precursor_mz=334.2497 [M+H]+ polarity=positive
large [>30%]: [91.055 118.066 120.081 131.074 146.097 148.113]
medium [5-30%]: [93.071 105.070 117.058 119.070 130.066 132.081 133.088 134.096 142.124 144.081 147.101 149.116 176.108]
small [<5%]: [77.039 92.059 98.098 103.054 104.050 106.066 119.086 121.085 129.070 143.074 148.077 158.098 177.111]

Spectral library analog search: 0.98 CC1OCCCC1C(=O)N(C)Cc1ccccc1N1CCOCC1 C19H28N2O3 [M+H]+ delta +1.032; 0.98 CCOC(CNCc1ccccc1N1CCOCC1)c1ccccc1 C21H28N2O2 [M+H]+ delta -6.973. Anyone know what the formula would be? C19H31N3O2. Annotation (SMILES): OCCN1CCC(CNCc2ccccc2N2CCOCC2)CC1. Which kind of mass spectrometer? Bruker timsTOF Pro 2. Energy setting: 60 eV. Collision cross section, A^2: 175.8.
